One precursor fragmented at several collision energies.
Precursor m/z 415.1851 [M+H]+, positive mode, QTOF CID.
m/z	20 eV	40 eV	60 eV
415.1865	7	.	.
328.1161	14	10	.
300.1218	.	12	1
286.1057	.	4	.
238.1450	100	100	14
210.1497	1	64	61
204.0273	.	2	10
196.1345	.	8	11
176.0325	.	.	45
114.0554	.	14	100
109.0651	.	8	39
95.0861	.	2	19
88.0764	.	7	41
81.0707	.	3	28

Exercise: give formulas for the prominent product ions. 328.1161 C16H17F3NO3+, 300.1218 C17H18NO4+, 176.0325 C7H5F3NO+, 114.0554 C5H8NO2+, 109.0651 C7H9O+, 95.0861 C7H11+, 88.0764 C4H10NO+, 81.0707 C6H9+. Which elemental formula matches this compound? C20H25F3N2O4. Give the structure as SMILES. C(F)(F)(F)Oc1ccc(NC(=O)CC2(CC(=O)N3CCOCC3)CCCC2)cc1.
